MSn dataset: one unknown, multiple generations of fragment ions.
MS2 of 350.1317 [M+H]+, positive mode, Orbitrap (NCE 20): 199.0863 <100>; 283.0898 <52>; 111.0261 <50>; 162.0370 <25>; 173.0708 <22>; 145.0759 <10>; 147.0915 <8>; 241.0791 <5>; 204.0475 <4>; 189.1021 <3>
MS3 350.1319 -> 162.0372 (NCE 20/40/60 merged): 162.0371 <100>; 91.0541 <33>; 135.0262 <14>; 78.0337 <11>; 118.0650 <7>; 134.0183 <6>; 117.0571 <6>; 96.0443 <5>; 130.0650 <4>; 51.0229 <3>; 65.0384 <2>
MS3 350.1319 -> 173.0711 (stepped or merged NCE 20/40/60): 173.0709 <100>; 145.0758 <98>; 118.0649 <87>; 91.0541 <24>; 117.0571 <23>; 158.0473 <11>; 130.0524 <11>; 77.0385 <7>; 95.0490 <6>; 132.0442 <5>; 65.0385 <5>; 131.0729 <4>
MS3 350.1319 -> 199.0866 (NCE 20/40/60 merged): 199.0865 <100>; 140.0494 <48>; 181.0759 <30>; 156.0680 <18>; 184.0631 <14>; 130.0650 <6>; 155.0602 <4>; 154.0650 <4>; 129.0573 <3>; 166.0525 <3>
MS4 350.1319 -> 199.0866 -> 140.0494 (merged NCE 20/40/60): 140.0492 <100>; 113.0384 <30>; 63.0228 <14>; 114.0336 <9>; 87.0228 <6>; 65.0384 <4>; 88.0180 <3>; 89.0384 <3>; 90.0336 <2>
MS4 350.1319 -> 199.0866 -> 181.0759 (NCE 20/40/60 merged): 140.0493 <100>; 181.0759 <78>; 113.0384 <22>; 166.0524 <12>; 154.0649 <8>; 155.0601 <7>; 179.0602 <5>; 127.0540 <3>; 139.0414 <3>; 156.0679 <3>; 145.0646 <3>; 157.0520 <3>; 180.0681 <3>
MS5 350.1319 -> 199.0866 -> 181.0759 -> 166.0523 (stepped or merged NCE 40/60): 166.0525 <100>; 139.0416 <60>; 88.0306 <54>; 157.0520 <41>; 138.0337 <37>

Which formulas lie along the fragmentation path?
C20H20N3OS+ -(C11H12N2O)-> C9H8NS+
C20H20N3OS+ -(C10H11NS)-> C10H9N2O+
C20H20N3OS+ -(C8H9NS)-> C12H11N2O+ -(C2H5NO)-> C10H6N+
C20H20N3OS+ -(C8H9NS)-> C12H11N2O+ -(H2O)-> C12H9N2+ -(CH3)-> C11H6N2+
What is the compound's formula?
C20H19N3OS
Which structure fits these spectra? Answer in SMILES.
N(C(=O)CC(c1ccsc1)n1cccc1)c1ccc2c(ccn2C)c1
